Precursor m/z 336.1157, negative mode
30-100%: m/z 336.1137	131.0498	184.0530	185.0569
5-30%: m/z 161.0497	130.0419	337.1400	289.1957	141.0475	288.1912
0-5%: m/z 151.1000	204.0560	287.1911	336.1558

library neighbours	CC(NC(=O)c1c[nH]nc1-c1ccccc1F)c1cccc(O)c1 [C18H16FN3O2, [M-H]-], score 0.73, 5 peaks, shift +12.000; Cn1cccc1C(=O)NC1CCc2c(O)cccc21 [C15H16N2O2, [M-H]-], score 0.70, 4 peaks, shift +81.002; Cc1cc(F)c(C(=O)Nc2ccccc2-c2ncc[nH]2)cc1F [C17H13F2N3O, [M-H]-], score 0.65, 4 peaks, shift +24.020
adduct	[M-H]-
candidate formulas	C19H16FN3O2 (+1.0 ppm), C12H24N3O4PS (+1.4 ppm), C14H19F4N3S (-1.8 ppm), C11H23N5O3S2 (-3.7 ppm), C12H21F2N5S2 (+6.9 ppm); 59 CHNOPSFCl formulas within 10 ppm
formula	C19H16FN3O2
fragments	204.0560 C13H6N3-; 131.0498 C9H7O-
smiles	c12ccc(O)cc1C(NC(=O)c1c[nH]nc1-c1ccccc1F)CC2
instrument	Bruker timsTOF Pro 2
collision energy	stepped 20/40/60 eV
ccs	189.3
